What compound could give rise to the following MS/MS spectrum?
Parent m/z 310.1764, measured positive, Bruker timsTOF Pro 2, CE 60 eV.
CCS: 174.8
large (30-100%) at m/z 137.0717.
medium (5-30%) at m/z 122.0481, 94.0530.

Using [M+H]+, the arithmetic 310.1764 - 1.0073 gives 309.1691 Da for M.
20 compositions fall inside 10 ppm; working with C15H23N3O4 (+0.9 ppm; RDBE 6).
How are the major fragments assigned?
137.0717 C7H9N2O+, loss of C8H15NO3
122.0481 C6H6N2O+, loss of C9H18NO3
94.0530 C5H6N2+, loss of C10H18NO4
Substructure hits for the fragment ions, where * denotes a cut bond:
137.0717 *C(=O)c1cc(C(C)C)[nH]n1
We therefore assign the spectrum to CC(C)c1cc(C(=O)N(CCC(=O)O)CC2CCCO2)n[nH]1, a compound of formula C15H23N3O4.
